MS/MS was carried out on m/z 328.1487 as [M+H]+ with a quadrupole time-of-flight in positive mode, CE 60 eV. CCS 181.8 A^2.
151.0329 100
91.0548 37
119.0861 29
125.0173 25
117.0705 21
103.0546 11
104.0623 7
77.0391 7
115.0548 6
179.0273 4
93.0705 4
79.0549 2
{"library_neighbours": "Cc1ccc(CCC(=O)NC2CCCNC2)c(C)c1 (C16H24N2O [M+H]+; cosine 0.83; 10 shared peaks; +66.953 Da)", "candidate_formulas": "C13H16F3N7 (-1.5 ppm), C9H22ClN7O4 (-2.3 ppm), C18H21N3OS (+2.7 ppm), C10H25N5O3S2 (+4.7 ppm); 42 CHNOPSFCl formulas within 10 ppm", "formula": "C18H21N3OS", "precursor_ion": "C18H22N3OS+", "smiles": "Cc1cn2cc(CC(=O)N(C)C(C)c3ccccc3C)nc2s1"}
